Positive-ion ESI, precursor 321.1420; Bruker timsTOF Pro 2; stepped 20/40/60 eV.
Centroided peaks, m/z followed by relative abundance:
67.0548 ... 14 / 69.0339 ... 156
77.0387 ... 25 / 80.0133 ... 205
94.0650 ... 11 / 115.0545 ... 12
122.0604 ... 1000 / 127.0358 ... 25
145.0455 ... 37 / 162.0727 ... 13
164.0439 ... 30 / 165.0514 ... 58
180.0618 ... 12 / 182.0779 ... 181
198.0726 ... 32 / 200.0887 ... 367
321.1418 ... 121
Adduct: [M+H]+
Formula: C17H18F2N2O2
Smiles: C1CC1c1oncc1CN1CC(O)CC1c1cc(F)ccc1F
Name: 1-[(5-cyclopropyl-1,2-oxazol-4-yl)methyl]-5-(2,5-difluorophenyl)pyrrolidin-3-ol
